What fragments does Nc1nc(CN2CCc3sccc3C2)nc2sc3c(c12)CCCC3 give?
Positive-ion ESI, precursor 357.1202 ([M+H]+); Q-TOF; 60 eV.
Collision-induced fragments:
160.0223 = 16 / 176.0535 = 12 / 177.0489 = 9 / 189.0490 = 9 /
191.0645 = 14 / 201.0489 = 19 / 218.0753 = 100 / 220.0725 = 7
